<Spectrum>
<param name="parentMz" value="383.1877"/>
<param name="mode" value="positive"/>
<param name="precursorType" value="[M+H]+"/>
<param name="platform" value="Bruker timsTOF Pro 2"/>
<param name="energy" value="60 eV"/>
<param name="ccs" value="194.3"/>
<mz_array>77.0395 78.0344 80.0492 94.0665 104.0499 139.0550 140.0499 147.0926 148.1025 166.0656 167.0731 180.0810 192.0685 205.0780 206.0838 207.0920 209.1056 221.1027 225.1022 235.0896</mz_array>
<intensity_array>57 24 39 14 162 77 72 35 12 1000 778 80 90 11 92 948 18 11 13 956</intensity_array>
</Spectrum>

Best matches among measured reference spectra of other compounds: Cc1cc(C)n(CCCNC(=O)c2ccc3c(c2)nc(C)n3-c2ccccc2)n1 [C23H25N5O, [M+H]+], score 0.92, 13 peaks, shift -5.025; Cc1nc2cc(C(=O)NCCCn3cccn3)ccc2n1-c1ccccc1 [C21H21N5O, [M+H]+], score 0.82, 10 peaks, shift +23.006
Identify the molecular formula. C24H22N4O
RDB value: 16
Compound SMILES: N1(C(=O)c2ccc3c(c2)nc(C)n3-c2ccccc2)CCCC1c1ccncc1
